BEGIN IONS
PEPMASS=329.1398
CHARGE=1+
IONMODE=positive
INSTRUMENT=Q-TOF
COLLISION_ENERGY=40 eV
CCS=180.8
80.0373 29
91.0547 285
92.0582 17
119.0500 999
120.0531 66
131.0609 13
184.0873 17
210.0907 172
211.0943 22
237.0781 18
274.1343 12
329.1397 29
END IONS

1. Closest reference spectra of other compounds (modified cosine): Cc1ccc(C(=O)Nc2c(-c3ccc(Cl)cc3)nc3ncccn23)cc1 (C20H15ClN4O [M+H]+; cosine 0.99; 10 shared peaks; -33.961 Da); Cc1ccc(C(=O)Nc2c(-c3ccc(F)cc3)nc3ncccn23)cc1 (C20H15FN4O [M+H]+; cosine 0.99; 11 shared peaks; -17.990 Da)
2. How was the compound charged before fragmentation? [M+H]+
3. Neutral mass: 328.1324
4. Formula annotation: C20H16N4O
5. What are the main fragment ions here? 119.0500 C8H7O+; 91.0547 C7H7+
6. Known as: 4-methyl-N-{2-phenylimidazo[1,2-a]pyrimidin-3-yl}benzamide
7. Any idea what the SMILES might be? Cc1ccc(C(=O)Nc2c(-c3ccccc3)nc3ncccn23)cc1
